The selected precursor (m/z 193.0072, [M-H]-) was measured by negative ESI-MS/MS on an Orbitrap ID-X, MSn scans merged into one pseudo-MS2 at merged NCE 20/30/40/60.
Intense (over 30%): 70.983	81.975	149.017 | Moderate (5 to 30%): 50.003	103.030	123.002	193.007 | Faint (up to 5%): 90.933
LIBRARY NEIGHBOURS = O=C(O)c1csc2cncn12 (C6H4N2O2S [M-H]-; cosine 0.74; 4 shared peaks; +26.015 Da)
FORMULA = C8H6N2O2S
RDBE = 7
GROUPS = carboxylic acid, pyridine
NAME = 3-methyl-[1,2]thiazolo[5,4-b]pyridine-5-carboxylic acid
SMILES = Cc1nsc2ncc(C(=O)O)cc12
